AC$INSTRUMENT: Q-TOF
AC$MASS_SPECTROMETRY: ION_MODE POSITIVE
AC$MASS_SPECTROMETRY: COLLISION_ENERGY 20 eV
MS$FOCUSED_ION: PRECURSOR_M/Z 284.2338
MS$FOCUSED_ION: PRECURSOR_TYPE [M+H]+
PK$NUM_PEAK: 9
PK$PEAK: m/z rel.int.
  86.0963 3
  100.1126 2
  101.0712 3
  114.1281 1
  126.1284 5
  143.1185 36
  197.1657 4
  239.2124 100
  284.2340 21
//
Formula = C15H29N3O2
Smiles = CCCCN(CC(N)=O)CC(=O)NC1CCC(C)CC1
